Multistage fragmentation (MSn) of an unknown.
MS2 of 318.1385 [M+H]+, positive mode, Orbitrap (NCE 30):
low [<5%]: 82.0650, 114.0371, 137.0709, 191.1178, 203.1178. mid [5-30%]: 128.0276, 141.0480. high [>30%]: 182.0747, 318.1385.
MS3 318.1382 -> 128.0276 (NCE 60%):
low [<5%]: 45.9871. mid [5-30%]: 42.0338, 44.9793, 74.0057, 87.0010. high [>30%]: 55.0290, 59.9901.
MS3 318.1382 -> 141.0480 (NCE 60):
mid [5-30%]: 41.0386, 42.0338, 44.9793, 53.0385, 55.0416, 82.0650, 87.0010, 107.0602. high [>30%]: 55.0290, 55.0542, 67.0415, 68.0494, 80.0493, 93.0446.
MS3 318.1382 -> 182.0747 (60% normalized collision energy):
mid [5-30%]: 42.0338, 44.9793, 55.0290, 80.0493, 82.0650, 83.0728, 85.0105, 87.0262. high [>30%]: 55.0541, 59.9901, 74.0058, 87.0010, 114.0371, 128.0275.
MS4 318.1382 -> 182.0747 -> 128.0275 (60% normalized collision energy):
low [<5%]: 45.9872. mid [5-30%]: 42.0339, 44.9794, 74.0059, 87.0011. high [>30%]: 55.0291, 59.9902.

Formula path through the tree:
C15H20N5OS+ -(C11H14N2O)-> C4H6N3S+
C15H20N5OS+ -(C9H11N3O)-> C6H9N2S+
C15H20N5OS+ -(C7H8N2O)-> C8H12N3S+ -(C4H6)-> C4H6N3S+
Q: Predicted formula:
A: C15H19N5OS
Q: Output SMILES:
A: Cc1nsc(N2CCC(COc3ccc(C4CC4)nn3)C2)n1
